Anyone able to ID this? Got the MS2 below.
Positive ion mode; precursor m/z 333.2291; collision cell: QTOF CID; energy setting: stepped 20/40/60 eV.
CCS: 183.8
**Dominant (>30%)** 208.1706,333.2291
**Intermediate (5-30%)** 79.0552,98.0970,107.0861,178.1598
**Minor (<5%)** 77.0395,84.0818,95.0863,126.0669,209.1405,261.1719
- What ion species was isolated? [M+H]+
- What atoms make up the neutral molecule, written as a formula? C18H28N4O2
- What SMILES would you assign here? C1N(Cc2nnc3n2CCOC3)CC2(CC3CCC2C3)OC1(C)C
